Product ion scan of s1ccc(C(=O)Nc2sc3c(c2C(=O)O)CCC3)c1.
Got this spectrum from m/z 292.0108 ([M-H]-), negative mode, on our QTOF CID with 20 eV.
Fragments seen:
(126.986;8) (C5H3O2S-)|(137.030;16) (C7H7NS-)|(164.018;4) (C8H6NOS-)|(248.021;100) (C12H10NOS2-)|(292.011;68) (C13H10NO3S2-).
